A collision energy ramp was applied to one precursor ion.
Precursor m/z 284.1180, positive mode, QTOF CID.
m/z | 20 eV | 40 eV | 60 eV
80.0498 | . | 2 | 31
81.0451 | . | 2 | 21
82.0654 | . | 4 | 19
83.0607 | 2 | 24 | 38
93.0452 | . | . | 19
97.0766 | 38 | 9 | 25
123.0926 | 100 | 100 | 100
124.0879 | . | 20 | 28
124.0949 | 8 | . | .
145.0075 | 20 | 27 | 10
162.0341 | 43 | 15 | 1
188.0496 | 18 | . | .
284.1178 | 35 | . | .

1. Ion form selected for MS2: [M+H]+
2. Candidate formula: C11H17N5O2S
3. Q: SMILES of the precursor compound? n1(C)ncc(C(C)NS(=O)(=O)c2cnn(C)c2)c1C
4. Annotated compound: N-[1-(1,5-dimethyl-1H-pyrazol-4-yl)ethyl]-1-methyl-1H-pyrazole-4-sulfonamide
